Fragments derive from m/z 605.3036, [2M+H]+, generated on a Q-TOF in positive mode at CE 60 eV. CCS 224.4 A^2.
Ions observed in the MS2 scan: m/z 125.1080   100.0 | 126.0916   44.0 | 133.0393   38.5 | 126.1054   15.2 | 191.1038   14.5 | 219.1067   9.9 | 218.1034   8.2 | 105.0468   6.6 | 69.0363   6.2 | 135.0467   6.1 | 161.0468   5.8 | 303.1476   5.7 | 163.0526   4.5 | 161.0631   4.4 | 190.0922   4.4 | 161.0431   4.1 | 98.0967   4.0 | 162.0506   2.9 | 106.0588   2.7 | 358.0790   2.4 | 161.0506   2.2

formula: C14H18N6O2
groups: amide; lactam; pyridine
smiles: Cn1nnc2cc(C(=O)NC(C)CN3CCCC3=O)cnc21
